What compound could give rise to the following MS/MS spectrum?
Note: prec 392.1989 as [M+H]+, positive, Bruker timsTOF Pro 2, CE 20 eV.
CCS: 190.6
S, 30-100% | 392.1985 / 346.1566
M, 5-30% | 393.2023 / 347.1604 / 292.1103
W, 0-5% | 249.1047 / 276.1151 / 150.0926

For [M+H]+ the neutral molecule weighs 392.1989 - 1.0073 = 391.1916.
Elemental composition C20H26FN3O4 (+2.3 ppm, RDBE 9), picked from 79 formulas within 10 ppm.
Interpretation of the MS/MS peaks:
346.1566 C18H21FN3O3+, loss of ethanol (C2H6O)
292.1103 C14H15FN3O3+, loss of C6H12O
276.1151 C14H15FN3O2+, loss of C6H12O2
249.1047 C13H14FN2O2+, loss of C7H13NO2
On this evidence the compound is 2-cyclopropyl-2-ethoxy-N-{[4-(4-fluoro-1,3-benzoxazol-2-yl)-2-methylmorpholin-2-yl]methyl}acetamide (C20H26FN3O4), SMILES CCOC(C(=O)NCC1(C)CN(c2nc3c(F)cccc3o2)CCO1)C1CC1.
